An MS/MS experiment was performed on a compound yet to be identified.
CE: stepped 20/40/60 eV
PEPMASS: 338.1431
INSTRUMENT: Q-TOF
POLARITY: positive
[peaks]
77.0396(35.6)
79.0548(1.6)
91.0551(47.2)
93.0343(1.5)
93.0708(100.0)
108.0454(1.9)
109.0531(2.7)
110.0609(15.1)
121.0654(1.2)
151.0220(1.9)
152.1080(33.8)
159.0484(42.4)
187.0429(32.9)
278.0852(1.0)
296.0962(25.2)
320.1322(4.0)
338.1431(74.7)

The [M+H]+ assignment implies a neutral mass of 338.1431 - 1.0073 = 337.1358 Da.
formula_candidates=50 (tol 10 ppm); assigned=C17H23NO4S; error=+3.1 ppm; rdbe=7
Fragment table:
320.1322 C17H22NO3S+, loss of water (H2O)
296.0962 C14H18NO4S+, loss of propene (C3H6)
187.0429 C8H11O3S+, loss of C9H13NO
159.0484 C7H11O2S+, loss of C10H13NO2
152.1080 C9H14NO+, loss of C8H10O3S
110.0609 C6H8NO+, loss of C11H16O3S
93.0708 C7H9+, loss of C10H15NO4S
91.0551 C7H7+, loss of C10H17NO4S
77.0396 C6H5+, loss of C11H19NO4S; phenyl
Structural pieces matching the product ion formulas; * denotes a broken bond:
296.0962 *Oc1ccc(NC(=O)C2CC23CCS(=O)(=O)CC3)cc1
187.0429 *C(=O)C1CC12CCS(=O)(=O)CC2
159.0484 *C1CC12CCS(=O)(=O)CC2
152.1080 *Nc1ccc(OC(C)C)cc1
Record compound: 6,6-dioxo-N-[4-(propan-2-yloxy)phenyl]-6lambda6-thiaspiro[2.5]octane-1-carboxamide [C17H23NO4S] CC(C)Oc1ccc(NC(=O)C2CC23CCS(=O)(=O)CC3)cc1
